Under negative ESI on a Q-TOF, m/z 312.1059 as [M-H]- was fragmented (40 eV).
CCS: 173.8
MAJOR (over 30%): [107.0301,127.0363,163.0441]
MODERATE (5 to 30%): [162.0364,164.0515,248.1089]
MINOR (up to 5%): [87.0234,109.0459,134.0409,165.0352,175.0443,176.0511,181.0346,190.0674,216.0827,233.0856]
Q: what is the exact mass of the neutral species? 313.1126. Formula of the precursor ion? C15H16F2NO4-. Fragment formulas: 163.0441 C9H6FNO-, 127.0363 C7H5F2-, 107.0301 C7H4F-. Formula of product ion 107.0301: C7H4F-. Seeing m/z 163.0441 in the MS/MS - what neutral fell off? C6H10FO3. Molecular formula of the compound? C15H17F2NO4. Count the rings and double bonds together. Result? 7. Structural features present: carboxylic acid, amide, benzene ring, aryl fluoride. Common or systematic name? 2-[1-(2,5-difluoro-4-methylphenyl)-N-(oxan-4-yl)formamido]acetic acid. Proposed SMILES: C1CC(N(CC(=O)O)C(=O)c2cc(F)c(C)cc2F)CCO1.
